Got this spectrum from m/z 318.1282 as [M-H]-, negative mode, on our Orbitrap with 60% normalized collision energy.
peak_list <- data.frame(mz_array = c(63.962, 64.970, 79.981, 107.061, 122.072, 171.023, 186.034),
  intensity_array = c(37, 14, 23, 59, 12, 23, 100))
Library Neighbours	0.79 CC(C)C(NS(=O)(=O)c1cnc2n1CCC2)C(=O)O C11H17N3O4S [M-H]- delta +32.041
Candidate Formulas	C16H21N3O2S (+0.1 ppm), C11H24F3N3S2 (-2.8 ppm), C9H24ClFN5O2P (+4.6 ppm), C18H22ClNO2 (+4.9 ppm), C9H18FN9OS (+4.9 ppm); 22 CHNOPSFCl formulas within 5 ppm
Formula	C16H21N3O2S
Precursor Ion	C16H20N3O2S-
Fragments	186.034 C6H8N3O2S-, 171.023 C6H7N2O2S-, 107.061 C6H7N2-, 79.981 H2NO2S-, 63.962 O2S-
Rdbe	8
Smiles	Cc1cc(S(=O)(=O)NC(C)CCc2ccccc2)cnc1N
